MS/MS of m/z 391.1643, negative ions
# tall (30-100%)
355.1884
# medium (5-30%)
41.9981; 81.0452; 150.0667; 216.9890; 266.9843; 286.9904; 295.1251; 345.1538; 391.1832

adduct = [M+Cl]-
formula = C18H24N6O2
precursor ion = C18H24ClN6O2-
fragments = 355.1884 C18H23N6O2-; 150.0667 C7H8N3O-; 81.0452 C4H5N2-; 41.9981 CNO-
neutral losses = ClH (hydrogen chloride) to 355.1884
diagnostic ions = 41.9981 = cyanate
smiles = Cc1cn[nH]c1C(=O)N1CCN(C(=O)c2[nH]ncc2C)C2CCCCC21
instrument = Orbitrap ID-X
collision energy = NCE 15/20/60 merged
